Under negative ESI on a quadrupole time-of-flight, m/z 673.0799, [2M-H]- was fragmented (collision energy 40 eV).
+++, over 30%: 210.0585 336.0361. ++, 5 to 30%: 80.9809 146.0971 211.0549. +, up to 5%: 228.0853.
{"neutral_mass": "337.0442", "formula": "C15H15NO4S2", "smiles": "Cc1ccc2c(c1)CCCN2S(=O)(=O)c1cc(C(=O)O)cs1"}
